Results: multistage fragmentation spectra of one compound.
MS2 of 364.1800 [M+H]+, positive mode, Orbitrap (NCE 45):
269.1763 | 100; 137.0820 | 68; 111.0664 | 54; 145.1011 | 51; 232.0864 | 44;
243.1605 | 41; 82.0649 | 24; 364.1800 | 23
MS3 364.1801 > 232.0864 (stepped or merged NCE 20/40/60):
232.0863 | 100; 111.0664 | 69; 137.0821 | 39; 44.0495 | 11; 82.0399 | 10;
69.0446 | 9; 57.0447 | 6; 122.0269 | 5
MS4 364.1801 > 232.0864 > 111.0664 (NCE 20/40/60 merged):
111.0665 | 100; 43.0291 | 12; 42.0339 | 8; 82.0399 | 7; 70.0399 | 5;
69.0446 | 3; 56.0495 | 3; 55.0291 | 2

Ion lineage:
C17H26N5O2S+ -(C10H12)-> C7H14N5O2S+ -(C3H7NO2S)-> C4H7N4+
Formula:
C17H25N5O2S
SMILES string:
Cc1ccc(C2CCN(c3nnc(C(C)NS(C)(=O)=O)n3C)C2)cc1
State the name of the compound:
N-(1-{4-methyl-5-[3-(4-methylphenyl)pyrrolidin-1-yl]-4H-1,2,4-triazol-3-yl}ethyl)methanesulfonamide
